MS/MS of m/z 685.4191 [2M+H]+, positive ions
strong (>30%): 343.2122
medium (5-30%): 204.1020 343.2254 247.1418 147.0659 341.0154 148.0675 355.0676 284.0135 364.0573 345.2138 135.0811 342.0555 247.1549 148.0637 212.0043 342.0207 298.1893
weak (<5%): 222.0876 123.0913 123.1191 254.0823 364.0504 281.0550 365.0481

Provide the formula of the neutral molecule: C19H26N4O2
Which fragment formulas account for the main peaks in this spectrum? 343.2122 C19H27N4O2+, 204.1020 C12H14NO2+, 147.0659 C7H7N4+
Top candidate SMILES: COc1ccc2c(c1)CCCN(C(=O)NC(C)c1cnn(C)c1C)C2
Instrument: Bruker timsTOF Pro 2
Which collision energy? 20/40/60 eV combined
CCS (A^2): 244.1
